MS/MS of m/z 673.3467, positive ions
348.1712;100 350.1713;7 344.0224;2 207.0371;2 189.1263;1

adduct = [2M+Na]+
formula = C19H23N3O2
smiles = Cc1[nH]ccc1C(=O)NC1CCN(C(=O)CCc2ccccc2)C1
name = 2-methyl-N-[1-(3-phenylpropanoyl)pyrrolidin-3-yl]-1H-pyrrole-3-carboxamide
instrument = Bruker timsTOF Pro 2
collision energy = 60 eV
ccs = 251.5
